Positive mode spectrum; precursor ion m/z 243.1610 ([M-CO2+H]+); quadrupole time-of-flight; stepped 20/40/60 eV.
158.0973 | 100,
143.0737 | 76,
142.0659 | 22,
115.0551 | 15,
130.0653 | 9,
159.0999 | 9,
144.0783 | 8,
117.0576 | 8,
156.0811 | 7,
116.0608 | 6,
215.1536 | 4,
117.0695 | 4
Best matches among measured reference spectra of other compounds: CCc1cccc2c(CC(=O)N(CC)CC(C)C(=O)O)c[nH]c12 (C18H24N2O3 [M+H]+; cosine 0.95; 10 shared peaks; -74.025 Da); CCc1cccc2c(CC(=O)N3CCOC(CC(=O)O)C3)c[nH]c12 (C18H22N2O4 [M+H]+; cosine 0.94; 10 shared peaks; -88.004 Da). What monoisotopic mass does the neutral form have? 286.1430. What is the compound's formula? C15H18N4O2. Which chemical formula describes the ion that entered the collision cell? C14H19N4+. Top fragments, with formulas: 158.0973 C11H12N+; 143.0737 C10H9N+; 142.0659 C10H8N+; 130.0653 C9H8N+; 117.0695 C9H9+; 115.0551 C9H7+. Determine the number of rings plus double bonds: 9. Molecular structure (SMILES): CCN1CCc2c(cccc2-n2nnc(C(=O)O)c2C)C1.
